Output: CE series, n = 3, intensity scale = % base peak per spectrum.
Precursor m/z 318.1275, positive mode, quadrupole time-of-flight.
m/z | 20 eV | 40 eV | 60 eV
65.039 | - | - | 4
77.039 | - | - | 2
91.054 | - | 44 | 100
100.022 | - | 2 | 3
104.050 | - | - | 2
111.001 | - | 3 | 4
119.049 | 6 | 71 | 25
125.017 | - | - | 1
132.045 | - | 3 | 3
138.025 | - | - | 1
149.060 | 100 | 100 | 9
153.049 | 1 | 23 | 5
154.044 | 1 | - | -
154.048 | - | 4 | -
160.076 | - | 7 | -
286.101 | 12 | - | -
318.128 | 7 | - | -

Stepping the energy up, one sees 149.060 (C9H9O2+) lose its lead to 91.054 (C7H7+).
- Precursor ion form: [M+H]+
- Fragment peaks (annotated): 286.101 C15H16N3OS+, 153.049 C7H9N2S+, 149.060 C9H9O2+, 119.049 C8H7O+, 91.054 C7H7+
- Assigned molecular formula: C16H19N3O2S
- What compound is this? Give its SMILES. COCc1ccccc1C(=O)N1CCN(c2nccs2)CC1
- Annotated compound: 1-[2-(methoxymethyl)benzoyl]-4-(1,3-thiazol-2-yl)piperazine
